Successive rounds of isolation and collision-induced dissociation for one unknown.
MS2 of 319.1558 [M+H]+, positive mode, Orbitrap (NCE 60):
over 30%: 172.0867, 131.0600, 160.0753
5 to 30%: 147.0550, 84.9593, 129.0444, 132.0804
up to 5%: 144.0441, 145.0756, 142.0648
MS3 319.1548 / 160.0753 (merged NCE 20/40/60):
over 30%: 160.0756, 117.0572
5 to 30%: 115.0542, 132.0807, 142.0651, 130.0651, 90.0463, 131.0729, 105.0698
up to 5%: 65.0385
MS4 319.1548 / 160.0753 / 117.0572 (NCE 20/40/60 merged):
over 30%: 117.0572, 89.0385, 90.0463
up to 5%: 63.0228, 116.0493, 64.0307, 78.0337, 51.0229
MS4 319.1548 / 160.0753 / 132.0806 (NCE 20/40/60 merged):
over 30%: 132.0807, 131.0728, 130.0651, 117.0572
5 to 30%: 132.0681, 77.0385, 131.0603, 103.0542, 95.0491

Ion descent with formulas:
C19H19N4O+, minus C9H9N3 gives C10H10NO+, minus C2H3O gives C8H7N+
C19H19N4O+, minus C9H9N3 gives C10H10NO+, minus CO gives C9H10N+
formula	C19H18N4O
smiles	n1cc(N2CC3CC(C2)c2cccc(=O)n2C3)nc2ccccc12
